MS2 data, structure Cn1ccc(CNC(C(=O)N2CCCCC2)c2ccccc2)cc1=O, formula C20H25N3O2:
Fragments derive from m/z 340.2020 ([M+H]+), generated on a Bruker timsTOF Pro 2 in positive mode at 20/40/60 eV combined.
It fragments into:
strong (>30%): 94.066 [C6H8N+] 138.079 [C7H10N2O+] 174.128 [C12H16N+] 204.139 [C13H18NO+] 227.119 [C14H15N2O+]
medium (5-30%): 86.097 [C5H12N+] 91.055 [C7H7+] 122.060 [C7H8NO+] 123.058 137.072 [C7H9N2O+] 340.203 [C20H26N3O2+]
weak (<5%): 84.082 [C5H10N+] 106.066 [C7H8N+] 109.077 [C6H9N2+] 112.076 [C6H10NO+] 182.097 [C13H12N+] 202.123 [C13H16NO+] 210.092 [C14H12NO+]
CCS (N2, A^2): 184.6
